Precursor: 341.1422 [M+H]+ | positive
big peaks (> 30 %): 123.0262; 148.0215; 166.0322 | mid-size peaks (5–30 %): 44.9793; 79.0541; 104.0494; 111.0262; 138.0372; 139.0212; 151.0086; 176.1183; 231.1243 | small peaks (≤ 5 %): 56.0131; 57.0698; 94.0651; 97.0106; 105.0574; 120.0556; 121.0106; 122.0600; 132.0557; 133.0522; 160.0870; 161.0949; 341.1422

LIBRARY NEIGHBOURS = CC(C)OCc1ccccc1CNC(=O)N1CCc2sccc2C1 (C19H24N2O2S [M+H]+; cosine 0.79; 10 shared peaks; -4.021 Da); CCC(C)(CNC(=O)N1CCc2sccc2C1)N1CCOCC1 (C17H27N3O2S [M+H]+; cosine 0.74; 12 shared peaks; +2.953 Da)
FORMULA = C18H20N4OS
RDBE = 11
GROUPS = amide; thiophene; imidazole
SMILES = CC(C)(C)c1cn2nc(C(=O)N3CCc4sccc4C3)ccc2n1
INSTRUMENT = Orbitrap ID-X
COLLISION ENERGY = 60% (normalized)
